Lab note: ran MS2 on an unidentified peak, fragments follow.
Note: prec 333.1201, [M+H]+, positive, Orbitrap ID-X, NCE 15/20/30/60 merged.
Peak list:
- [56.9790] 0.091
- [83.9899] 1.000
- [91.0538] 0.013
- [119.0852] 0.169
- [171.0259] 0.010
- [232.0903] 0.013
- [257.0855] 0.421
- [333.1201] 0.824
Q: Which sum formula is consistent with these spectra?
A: C16H20N4S2
Q: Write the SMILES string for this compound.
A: CCCSCc1nnc2sc(Cc3ccc(C)c(C)c3)nn12
